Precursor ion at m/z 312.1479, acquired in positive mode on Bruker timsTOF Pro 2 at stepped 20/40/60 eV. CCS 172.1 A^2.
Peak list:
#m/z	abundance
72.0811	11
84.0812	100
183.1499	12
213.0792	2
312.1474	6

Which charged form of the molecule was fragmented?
[M+H]+
Which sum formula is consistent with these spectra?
C15H22ClN3O2
Please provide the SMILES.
CCCC(N)C(=O)N1CCCC(Oc2ccc(Cl)cn2)C1
